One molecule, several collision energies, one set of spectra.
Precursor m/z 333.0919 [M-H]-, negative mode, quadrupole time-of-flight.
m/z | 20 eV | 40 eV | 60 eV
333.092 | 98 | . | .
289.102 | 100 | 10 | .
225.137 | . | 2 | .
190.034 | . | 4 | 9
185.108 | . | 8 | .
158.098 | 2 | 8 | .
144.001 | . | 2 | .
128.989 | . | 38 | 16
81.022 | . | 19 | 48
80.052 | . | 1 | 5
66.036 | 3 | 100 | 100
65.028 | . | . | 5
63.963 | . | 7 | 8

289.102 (C15H17N2O2S-) rules the low-energy spectrum, and 66.036 (C4H4N-) rules the high-energy one.
Major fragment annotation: 289.102 C15H17N2O2S-; 128.989 C4H3NO2S-; 81.022 C4H3NO-; 66.036 C4H4N-. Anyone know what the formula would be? C16H18N2O4S. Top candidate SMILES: CC1(C)CC(NS(=O)(=O)c2c[nH]c(C(=O)O)c2)c2ccccc21. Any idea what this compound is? 4-[(3,3-dimethyl-2,3-dihydro-1H-inden-1-yl)sulfamoyl]-1H-pyrrole-2-carboxylic acid.
